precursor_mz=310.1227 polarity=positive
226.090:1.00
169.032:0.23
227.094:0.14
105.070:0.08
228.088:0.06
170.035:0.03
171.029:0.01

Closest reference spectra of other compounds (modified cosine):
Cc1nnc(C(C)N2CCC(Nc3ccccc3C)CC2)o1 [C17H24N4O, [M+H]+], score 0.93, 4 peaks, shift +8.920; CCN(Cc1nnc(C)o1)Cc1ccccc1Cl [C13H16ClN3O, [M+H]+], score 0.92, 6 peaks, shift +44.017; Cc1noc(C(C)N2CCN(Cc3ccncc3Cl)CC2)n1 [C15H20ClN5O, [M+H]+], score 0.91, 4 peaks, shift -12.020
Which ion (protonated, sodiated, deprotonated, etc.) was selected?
[M+H]+
Which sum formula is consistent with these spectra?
C14H19N3O3S
Q: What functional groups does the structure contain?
sulfonamide, benzene ring
Proposed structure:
CN(C(C)c1nc(C)no1)S(=O)(=O)c1ccc(C)cc1C
Which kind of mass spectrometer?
Bruker timsTOF Pro 2
Which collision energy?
20 eV
CCS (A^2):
166.4
